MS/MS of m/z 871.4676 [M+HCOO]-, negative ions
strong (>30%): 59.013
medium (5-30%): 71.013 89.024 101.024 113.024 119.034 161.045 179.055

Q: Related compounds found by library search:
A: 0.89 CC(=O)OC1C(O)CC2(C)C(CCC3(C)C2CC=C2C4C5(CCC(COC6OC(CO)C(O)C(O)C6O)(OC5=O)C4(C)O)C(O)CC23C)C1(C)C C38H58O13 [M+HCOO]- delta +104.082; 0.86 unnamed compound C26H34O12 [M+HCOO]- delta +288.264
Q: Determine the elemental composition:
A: C43H70O15
Q: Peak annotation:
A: 179.055 C6H11O6-; 161.045 C6H9O5-; 119.034 C4H7O4-; 113.024 C5H5O3-; 101.024 C4H5O3-; 89.024 C3H5O3-; 71.013 C3H3O2-; 59.013 C2H3O2-
Q: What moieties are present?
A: ester; alcohol; glycoside; steroid-type tetracycle
Q: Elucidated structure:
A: CC(=O)OC1C(OC2CCC34CC35CCC3(C)C(C6(C)CCC(C(C)(C)O)O6)C(O)CC3(C)C5CC(OC3OC(CO)C(O)C(O)C3O)C4C2(C)C)OCC(O)C1O
Q: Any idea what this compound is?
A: Astragaloside II
Q: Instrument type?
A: Orbitrap ID-X
Q: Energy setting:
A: NCE 30
